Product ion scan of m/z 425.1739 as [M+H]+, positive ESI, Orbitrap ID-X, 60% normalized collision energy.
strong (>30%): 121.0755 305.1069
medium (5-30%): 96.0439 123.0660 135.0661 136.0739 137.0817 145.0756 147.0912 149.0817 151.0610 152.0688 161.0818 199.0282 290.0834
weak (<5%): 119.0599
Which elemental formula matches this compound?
C21H24N6O2S
SMILES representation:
CCc1ccc(S(=O)(=O)c2cnc(N3CCN(c4ccccn4)CC3)nc2N)cc1
Assigned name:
5-(4-ETHYLBENZENESULFONYL)-2-[4-(PYRIDIN-2-YL)PIPERAZIN-1-YL]PYRIMIDIN-4-AMINE
